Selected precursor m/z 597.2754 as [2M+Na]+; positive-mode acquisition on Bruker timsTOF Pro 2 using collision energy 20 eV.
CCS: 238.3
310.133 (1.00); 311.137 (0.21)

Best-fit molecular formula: C16H18FN3O. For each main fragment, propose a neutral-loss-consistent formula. 310.133 C16H18FN3NaO+.
